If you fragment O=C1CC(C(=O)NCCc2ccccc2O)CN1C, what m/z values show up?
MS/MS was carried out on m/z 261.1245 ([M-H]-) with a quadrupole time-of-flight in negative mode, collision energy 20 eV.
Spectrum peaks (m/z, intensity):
High, over 30%:
119.0509 141.0678 261.1247
Mid, 5 to 30%:
98.0251 136.0776
CCS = 170.3
